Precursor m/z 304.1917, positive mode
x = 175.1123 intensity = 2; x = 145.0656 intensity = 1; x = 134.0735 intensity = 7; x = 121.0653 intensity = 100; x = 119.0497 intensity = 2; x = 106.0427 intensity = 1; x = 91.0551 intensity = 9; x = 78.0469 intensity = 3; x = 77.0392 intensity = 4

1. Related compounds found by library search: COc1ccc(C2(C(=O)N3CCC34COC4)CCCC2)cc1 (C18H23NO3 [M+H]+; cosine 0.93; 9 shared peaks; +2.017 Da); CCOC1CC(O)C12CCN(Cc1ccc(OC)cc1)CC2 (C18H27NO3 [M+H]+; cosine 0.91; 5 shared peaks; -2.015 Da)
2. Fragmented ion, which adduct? [M+H]+
3. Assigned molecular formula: C18H25NO3
4. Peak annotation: 134.0735 C9H10O+, 121.0653 C8H9O+, 91.0551 C7H7+, 77.0392 C6H5+
5. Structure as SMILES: COc1ccc(C2(C(=O)NCC3CCCO3)CCCC2)cc1
6. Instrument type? Bruker timsTOF Pro 2
7. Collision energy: 60 eV
8. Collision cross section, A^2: 174.5
